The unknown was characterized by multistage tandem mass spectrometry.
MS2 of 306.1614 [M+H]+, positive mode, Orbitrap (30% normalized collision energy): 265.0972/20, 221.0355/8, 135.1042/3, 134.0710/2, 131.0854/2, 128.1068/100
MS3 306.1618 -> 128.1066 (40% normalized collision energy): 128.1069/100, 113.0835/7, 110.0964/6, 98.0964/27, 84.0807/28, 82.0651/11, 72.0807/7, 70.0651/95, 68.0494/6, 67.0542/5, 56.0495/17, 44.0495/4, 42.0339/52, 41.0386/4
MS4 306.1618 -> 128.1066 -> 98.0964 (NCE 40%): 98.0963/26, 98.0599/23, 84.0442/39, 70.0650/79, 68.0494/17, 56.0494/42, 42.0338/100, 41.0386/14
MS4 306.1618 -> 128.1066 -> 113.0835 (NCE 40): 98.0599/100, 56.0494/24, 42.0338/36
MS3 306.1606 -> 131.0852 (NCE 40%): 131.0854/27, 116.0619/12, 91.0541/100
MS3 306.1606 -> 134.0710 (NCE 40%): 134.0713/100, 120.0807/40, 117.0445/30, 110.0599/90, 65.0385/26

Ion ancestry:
C16H21FN3O2+ -(C9H7FN2O)-> C7H14NO+ -(CH2O)-> C6H12N+
C16H21FN3O2+ -(C9H7FN2O)-> C7H14NO+ -(CH3)-> C6H11NO+
C16H21FN3O2+ -(C9H13FO2)-> C7H8N3+
Top-ranked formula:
C16H20FN3O2
Structure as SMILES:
Cc1cc(-c2noc(C(C)N3CCOC(C)C3)n2)ccc1F
